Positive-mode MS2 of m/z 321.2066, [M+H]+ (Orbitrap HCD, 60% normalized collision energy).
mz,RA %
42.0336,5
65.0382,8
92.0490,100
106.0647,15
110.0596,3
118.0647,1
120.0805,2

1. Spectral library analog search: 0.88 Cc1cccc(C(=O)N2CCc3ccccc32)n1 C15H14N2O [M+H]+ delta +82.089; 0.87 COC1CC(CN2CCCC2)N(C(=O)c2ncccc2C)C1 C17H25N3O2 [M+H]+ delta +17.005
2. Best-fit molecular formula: C20H24N4
3. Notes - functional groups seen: tertiary amine; benzene ring; pyridine; imidazole
4. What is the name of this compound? 2-tert-butyl-1-{1-[(pyridin-3-yl)methyl]azetidin-3-yl}-1H-1,3-benzodiazole
5. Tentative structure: CC(C)(C)c1nc2ccccc2n1C1CN(Cc2cccnc2)C1
